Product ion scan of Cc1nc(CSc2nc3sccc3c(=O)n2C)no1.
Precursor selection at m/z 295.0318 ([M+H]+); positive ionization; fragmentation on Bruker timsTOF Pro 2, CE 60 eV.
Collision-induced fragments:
93.0451	87
95.9906	83
96.9982	45
110.0058	76
123.9859	20
124.9931	100
126.0009	45
135.9853	32	C6H2NOS+
138.0010	34
150.9959	23	C6H3N2OS+
165.0122	97	C7H5N2OS+
167.9575	80	C6H2NOS2+
Ion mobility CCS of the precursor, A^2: 157.5
